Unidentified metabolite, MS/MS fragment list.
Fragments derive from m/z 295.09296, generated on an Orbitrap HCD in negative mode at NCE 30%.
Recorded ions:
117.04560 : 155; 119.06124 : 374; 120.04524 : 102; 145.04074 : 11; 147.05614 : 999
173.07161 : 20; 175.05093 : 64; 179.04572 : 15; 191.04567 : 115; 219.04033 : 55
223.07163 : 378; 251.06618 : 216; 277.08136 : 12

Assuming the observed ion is [M-H]-, M is 295.09296 + 1.0073 = 296.1002 Da.
5 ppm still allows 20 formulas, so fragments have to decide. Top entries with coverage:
C13H16N2O6 -2.0 ppm, 91%
C9H12F4N6O -2.1 ppm, 66%
C14H17FN2O2S +2.6 ppm, 69%
The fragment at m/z 191.04567 argues against C14H17FN2O2S, since only C13H16N2O6 gives a fit, namely C9H7N2O3-.
With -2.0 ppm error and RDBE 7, C13H16N2O6 fits the fragments better than the alternatives.
So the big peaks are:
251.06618 C11H11N2O5-, loss of C2H4O
223.07163 C10H11N2O4-, loss of C3H4O2
191.04567 C9H7N2O3-, loss of C4H8O3
147.05614 C8H7N2O-, loss of C5H8O5
120.04524 C7H6NO-, loss of C6H9NO5
119.06124 C7H7N2-, loss of C6H8O6
117.04560 C7H5N2-, loss of C6H10O6
Structural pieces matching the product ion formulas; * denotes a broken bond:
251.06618 *C(NC(=O)c1cccc(NC=O)c1O)C(=O)OC
191.04567 *C(*)NC(=O)c1cccc(NC=O)c1O
120.04524 *c1cccc(NC=O)c1*
Name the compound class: Benzenoids > Benzene and substituted derivatives > Benzoic acids and derivatives
The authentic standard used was N--Formylantimycic acid methyl ester, C13H16N2O6, SMILES COC(=O)C(NC(=O)c1cccc(NC=O)c1O)C(C)O.
